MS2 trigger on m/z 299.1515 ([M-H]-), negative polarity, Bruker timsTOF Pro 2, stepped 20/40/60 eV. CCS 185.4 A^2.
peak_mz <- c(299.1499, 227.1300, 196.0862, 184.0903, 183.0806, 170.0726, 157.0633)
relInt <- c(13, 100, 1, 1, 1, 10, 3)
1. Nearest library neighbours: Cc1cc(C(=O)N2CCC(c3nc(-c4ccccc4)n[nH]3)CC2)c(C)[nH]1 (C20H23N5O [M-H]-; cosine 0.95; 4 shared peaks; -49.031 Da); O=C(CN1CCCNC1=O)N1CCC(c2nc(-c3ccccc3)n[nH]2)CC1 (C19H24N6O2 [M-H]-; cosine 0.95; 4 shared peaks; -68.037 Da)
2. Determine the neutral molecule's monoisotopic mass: 300.1586
3. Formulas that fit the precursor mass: C16H20N4O2 (+0.5 ppm), C11H21ClN8 (+3.4 ppm), C14H25N2O3P (-5.0 ppm), C10H22F2N4O4 (-7.1 ppm); 27 CHNOPSFCl formulas within 10 ppm
4. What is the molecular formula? C16H20N4O2
5. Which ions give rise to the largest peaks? 227.1300 C13H15N4-, 170.0726 C10H8N3-
6. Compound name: 3-[4-(3-phenyl-1H-1,2,4-triazol-5-yl)piperidin-1-yl]propanoic acid
7. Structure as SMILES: O=C(O)CCN1CCC(c2nc(-c3ccccc3)n[nH]2)CC1
